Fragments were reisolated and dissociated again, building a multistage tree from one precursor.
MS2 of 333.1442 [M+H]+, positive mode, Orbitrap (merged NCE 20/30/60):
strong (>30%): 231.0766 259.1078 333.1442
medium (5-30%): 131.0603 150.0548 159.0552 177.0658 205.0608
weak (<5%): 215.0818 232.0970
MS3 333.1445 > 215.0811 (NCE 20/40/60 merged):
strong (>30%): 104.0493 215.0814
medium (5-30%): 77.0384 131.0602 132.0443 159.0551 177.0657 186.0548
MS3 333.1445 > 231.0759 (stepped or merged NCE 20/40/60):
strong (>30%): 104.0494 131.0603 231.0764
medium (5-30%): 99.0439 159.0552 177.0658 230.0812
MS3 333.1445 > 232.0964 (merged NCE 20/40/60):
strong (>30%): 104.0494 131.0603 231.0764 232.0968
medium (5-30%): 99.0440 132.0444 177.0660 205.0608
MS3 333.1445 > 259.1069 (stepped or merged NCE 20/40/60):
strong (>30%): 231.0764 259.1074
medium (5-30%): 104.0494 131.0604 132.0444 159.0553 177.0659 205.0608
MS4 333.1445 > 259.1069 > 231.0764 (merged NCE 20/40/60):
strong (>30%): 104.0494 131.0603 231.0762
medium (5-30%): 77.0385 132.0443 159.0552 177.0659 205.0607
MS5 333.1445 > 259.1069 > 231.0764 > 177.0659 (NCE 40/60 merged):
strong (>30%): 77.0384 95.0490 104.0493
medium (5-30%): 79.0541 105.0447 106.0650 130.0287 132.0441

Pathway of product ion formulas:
C17H21N2O5+ -(C5H10O3)-> C12H11N2O2+
C17H21N2O5+ -(C5H10O2)-> C12H11N2O3+
C17H21N2O5+ -(C4H7NO2)-> C13H14NO3+
C17H21N2O5+ -(C3H6O2)-> C14H15N2O3+ -(C2H4)-> C12H11N2O3+ -(C3H2O)-> C9H9N2O2+
Formula	C17H20N2O5
Smiles	CCOC(=O)C(CC)c1cc2n(c(=O)c1C#N)CCC21OCCO1
